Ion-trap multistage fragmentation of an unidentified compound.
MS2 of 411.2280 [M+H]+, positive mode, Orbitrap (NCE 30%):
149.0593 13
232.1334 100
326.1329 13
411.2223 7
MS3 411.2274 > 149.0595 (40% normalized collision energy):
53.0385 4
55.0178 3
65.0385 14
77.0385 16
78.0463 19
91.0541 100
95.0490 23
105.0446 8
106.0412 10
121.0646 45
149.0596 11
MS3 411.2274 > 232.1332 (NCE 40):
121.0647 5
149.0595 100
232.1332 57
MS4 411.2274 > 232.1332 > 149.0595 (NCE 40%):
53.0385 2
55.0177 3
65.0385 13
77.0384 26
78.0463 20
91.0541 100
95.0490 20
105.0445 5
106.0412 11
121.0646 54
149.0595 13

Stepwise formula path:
C24H31N2O4+ -(C15H22N2O2)-> C9H9O2+
C24H31N2O4+ -(C10H13NO2)-> C14H18NO2+ -(C5H9N)-> C9H9O2+
Formula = C24H30N2O4
Smiles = COc1ccc(C(=O)N2CCCC2COc2ccc(C(=O)NC(C)C)cc2)c(C)c1
Name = 4-{[1-(4-METHOXY-2-METHYLBENZOYL)PYRROLIDIN-2-YL]METHOXY}-N-(PROPAN-2-YL)BENZAMIDE
